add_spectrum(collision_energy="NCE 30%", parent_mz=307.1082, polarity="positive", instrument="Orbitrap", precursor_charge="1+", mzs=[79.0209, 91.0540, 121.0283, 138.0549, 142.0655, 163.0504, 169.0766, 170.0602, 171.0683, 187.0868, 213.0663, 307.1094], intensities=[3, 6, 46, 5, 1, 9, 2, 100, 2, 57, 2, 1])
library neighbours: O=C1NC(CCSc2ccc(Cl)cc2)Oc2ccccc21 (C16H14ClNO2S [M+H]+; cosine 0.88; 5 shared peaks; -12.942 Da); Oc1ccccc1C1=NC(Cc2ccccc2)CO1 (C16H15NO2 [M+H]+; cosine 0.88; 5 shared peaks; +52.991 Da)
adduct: [M+H]+
formula: C18H14N2O3
precursor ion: C18H15N2O3+
diagnostic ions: 91.0540 = benzyl/tropylium
class: Benzenoids > Naphthalenes > Naphthols and derivatives
smiles: O=C(NN=Cc1c(O)ccc2ccccc12)c1ccccc1O
name: HNASH
